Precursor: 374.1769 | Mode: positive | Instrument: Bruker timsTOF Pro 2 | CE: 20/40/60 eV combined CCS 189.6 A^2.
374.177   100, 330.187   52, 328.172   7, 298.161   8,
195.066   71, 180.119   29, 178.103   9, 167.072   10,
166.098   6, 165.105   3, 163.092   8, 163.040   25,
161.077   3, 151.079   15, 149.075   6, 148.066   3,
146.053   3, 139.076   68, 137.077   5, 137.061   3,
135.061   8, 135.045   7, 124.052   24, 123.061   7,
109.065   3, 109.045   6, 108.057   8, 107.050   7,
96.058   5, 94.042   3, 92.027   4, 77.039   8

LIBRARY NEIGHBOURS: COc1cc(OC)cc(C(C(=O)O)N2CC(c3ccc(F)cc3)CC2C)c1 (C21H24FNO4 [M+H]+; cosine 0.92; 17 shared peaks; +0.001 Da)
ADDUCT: [M+H]+
NEUTRAL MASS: 373.1689
FORMULA: C21H24FNO4
PRECURSOR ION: C21H25FNO4+
SMILES: COc1cc(OC)cc(C(C(=O)O)N2CCc3ccc(F)cc3C(C)C2)c1
